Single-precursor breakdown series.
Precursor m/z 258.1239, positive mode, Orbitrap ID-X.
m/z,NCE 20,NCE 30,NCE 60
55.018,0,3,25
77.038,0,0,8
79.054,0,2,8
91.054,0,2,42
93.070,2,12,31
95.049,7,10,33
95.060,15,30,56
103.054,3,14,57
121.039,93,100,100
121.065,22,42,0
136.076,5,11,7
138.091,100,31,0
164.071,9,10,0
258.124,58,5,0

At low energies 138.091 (C8H12NO+) dominates the spectrum; 121.039 (C6H5N2O+) does so at high energies.
How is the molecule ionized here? [M+H]+
Peak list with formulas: 138.091 C8H12NO+, 136.076 C8H10NO+, 121.065 C8H9O+, 121.039 C6H5N2O+, 103.054 C8H7+, 95.060 C5H7N2+, 95.049 C6H7O+, 93.070 C7H9+
Molecular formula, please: C14H15N3O2
Structure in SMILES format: O=C(Nc1ccncc1)N1CCCC1c1ccco1
